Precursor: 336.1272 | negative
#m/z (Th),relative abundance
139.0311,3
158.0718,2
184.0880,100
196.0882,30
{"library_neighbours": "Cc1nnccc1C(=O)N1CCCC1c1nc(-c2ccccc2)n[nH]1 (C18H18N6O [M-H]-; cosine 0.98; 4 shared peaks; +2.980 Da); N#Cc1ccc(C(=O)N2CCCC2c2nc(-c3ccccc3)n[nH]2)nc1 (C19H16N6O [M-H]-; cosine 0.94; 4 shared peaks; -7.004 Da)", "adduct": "[M-H]-", "neutral_mass": "337.1339", "candidate_formulas": "C18H16FN5O (+1.7 ppm), C7H19ClF3N9O (-2.5 ppm), C10H20F5N5S (-4.4 ppm), C13H25ClN3O3P (+6.7 ppm); 51 CHNOPSFCl formulas within 10 ppm", "formula": "C18H16FN5O", "smiles": "O=C(c1cncc(F)c1)N1CCCC1c1nc(-c2ccccc2)n[nH]1", "instrument": "Bruker timsTOF Pro 2", "collision_energy": "40 eV", "ccs": "179.9"}
